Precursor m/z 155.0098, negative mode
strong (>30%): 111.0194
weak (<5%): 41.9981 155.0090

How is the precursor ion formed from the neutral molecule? [M-H]-. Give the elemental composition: C5H4N2O4. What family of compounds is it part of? Organoheterocyclic compounds > Diazines > Pyrimidines and pyrimidine derivatives. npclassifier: Alkaloids / Pseudoalkaloids. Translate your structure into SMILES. c1c(C(=O)O)[nH]c(=O)[nH]c1=O. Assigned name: Orotate. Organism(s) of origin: Homo sapiens. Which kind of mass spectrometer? Orbitrap ID-X. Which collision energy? NCE 20.
